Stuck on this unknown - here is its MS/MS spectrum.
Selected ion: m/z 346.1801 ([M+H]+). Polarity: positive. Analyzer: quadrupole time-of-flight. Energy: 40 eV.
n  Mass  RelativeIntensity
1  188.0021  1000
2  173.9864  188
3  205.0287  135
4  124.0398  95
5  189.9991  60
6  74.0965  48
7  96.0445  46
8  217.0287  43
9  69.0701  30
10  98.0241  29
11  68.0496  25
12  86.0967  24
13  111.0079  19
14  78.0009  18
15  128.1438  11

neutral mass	345.1722
precursor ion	C15H28N3O4S+
fragments	188.0021 C6H6NO4S+, 173.9864 C5H4NO4S+, 124.0398 C6H6NO2+
formula	C15H27N3O4S
rdbe	4
groups	amide, tertiary amine, sulfonamide, furan
smiles	CCN(CC)C(CNC(=O)c1ccc(S(=O)(=O)NC)o1)C(C)C
name	N-[2-(diethylamino)-3-methylbutyl]-5-(methylsulfamoyl)furan-2-carboxamide
